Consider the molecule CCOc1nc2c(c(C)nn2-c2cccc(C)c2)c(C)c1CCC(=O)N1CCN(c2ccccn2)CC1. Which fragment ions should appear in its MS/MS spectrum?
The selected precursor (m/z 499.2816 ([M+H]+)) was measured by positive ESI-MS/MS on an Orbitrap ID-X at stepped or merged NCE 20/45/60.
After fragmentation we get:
STRONG (> 30 %): 121.0759,164.1181,266.1288,294.1602,499.2810
MEDIUM (5–30 %): 268.1446,308.1391,336.1703
WEAK (≤ 5 %): 147.0916
